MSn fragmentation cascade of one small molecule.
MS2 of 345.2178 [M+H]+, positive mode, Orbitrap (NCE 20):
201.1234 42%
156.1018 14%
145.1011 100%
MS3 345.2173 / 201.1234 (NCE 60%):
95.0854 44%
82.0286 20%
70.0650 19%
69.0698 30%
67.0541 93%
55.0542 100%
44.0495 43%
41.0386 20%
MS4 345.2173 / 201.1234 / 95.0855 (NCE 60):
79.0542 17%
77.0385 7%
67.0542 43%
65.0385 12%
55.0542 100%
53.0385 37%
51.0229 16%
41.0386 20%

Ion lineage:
C20H29N2O3+, minus C11H12 gives C9H17N2O3+, minus C2H6N2O3 gives C7H11+
{"formula": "C20H28N2O3", "smiles": "c1cccc2c1C(C)(C)CC2NC(=O)C(=O)N1CC(C)CC(CO)C1"}
